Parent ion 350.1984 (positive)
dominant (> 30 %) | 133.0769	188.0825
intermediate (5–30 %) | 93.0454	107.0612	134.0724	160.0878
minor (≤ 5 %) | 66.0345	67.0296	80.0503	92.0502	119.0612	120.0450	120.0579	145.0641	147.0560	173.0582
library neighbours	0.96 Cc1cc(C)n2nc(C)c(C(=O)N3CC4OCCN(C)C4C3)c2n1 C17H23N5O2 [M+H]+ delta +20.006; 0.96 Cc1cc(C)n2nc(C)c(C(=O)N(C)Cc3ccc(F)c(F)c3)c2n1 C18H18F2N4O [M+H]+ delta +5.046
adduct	[M+H]+
formula	C20H23N5O
fragments	188.0825 C10H10N3O+; 160.0878 C9H10N3+; 93.0454 C5H5N2+
rdbe	12
smiles	Cc1cc(C)n2nc(C)c(C(=O)N3CC(N)C(c4ccccc4)C3)c2n1
instrument	Bruker timsTOF Pro 2
collision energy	60 eV
ccs	186.7
